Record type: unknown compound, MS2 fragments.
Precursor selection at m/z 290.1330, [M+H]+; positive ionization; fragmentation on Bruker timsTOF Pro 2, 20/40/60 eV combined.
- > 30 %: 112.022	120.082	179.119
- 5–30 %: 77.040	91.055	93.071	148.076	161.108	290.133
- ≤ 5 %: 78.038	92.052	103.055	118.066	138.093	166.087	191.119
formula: C15H19N3OS
smiles: CC(C)c1ccc(C(=O)N(C)CCc2nccs2)nc1
